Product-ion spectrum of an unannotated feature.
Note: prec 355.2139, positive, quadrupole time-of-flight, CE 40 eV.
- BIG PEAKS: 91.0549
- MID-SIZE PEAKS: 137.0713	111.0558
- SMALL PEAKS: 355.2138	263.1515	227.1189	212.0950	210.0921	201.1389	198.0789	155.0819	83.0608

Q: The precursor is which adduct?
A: [M+H]+
Q: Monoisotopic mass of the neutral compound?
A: 354.2056
Q: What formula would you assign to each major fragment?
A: 137.0713 C7H9N2O+, 111.0558 C5H7N2O+, 91.0549 C7H7+
Q: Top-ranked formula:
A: C20H26N4O2
Q: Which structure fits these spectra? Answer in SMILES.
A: n1(C)nc(CC)cc1C(=O)N1CC2OCCN(Cc3ccccc3)C2C1
